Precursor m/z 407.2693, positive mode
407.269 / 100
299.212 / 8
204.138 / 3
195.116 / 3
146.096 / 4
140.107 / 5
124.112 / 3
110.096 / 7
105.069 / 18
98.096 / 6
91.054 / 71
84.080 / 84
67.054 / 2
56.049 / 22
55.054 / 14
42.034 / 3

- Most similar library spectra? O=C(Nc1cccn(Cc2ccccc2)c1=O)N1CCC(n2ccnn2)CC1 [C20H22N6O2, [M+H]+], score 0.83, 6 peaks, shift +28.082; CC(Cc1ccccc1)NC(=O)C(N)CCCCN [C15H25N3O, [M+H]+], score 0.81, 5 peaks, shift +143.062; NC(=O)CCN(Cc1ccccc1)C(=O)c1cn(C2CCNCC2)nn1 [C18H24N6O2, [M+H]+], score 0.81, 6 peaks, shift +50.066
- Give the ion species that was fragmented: [M+H]+
- Neutral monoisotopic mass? 406.2620
- Identify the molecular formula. C26H34N2O2
- Elucidated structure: c1cccc(COCC2CCCN2C2CCN(C(=O)Cc3cccc(C)c3)CC2)c1
- Which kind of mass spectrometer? Orbitrap ID-X, MSn scans merged into one pseudo-MS2
- Energy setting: stepped or merged NCE 15/20/40/45/60
